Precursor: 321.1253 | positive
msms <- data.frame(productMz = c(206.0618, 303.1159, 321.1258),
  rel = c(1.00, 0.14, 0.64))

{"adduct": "[M+H]+", "candidate_formulas": "C8H19ClF2N6O3 (+1.6 ppm), C16H17FN2O4 (+2.5 ppm), C16H20N2O3S (-4.5 ppm); 57 CHNOPSFCl formulas within 10 ppm", "formula": "C16H17FN2O4", "rdbe": "9", "groups": "carboxylic acid, amide, lactam, benzene ring, pyrrolidine, aryl fluoride", "smiles": "O=C(O)C1CCN(C(=O)c2cc(N3CCCC3=O)ccc2F)C1", "instrument": "Bruker timsTOF Pro 2", "collision_energy": "20 eV", "ccs": "171.1"}
